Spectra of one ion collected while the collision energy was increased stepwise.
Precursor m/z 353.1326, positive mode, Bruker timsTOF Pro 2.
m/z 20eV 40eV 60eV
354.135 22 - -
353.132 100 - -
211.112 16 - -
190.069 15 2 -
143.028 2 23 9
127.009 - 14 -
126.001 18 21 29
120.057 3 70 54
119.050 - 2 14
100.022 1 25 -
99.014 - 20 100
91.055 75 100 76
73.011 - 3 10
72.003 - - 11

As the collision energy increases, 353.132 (C20H21N2O2S+) gives way to 99.014 (C4H5NS+) as the dominant ion.
Identify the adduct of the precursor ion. [M+H]+. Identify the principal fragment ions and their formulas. 211.112 C15H15O+; 143.028 C5H7N2OS+; 127.009 C5H5NOS+; 126.001 C5H4NOS+; 120.057 C8H8O+; 119.050 C8H7O+; 100.022 C4H6NS+; 99.014 C4H5NS+. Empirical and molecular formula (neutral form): C20H20N2O2S. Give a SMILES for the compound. Cc1ncsc1C(=O)NCCc1ccc(OCc2ccccc2)cc1. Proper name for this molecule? N-{2-[4-(benzyloxy)phenyl]ethyl}-4-methyl-1,3-thiazole-5-carboxamide.
